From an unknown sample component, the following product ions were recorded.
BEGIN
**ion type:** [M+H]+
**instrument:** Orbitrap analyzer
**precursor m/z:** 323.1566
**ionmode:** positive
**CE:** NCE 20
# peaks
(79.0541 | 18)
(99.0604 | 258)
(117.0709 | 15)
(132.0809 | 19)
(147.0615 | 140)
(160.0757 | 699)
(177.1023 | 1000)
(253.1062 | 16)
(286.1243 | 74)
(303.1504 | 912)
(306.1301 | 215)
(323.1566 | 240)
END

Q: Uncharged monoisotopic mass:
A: 322.1493
Q: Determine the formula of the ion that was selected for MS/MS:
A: C17H21F2N2O2+
Q: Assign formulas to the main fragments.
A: 303.1504 C17H20FN2O2+; 177.1023 C10H13N2O+; 160.0757 C10H10NO+
Q: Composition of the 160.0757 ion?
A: C10H10NO+
Q: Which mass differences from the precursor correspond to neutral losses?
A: FH (hydrogen fluoride) to 303.1504
Q: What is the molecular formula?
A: C17H20F2N2O2
Q: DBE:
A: 8
Q: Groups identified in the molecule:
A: amide, benzene ring
Q: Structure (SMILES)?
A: NC(=O)C1Cc2ccccc2N(C(=O)C2CCCC(F)(F)C2)C1
